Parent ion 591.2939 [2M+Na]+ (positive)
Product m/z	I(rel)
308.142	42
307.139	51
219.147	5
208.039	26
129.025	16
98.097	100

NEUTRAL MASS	284.1525
FORMULA	C17H20N2O2
FRAGMENTS	208.039 C13H6NO2+; 98.097 C6H12N+
SMILES	Cc1ccc2cccc(OC(=O)N3CCCCCC3)c2n1
NAME	2-methylquinolin-8-yl azepane-1-carboxylate
INSTRUMENT	Bruker timsTOF Pro 2
COLLISION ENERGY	60 eV
CCS	230.0
